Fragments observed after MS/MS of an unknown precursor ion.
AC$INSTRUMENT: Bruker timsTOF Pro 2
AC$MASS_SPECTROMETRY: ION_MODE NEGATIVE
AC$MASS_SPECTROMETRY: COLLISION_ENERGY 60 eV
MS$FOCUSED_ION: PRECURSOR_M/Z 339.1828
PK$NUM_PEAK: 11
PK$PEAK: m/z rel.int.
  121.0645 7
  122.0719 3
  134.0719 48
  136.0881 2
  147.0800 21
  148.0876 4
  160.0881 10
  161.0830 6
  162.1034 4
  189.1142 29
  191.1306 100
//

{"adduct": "[M-H]-", "formula": "C19H24N4O2", "smiles": "COc1ccc(CC(=O)N2CCC(c3n[nH]c(C4CC4)n3)CC2)cc1", "name": "1-[4-(5-cyclopropyl-1H-1,2,4-triazol-3-yl)piperidin-1-yl]-2-(4-methoxyphenyl)ethan-1-one"}
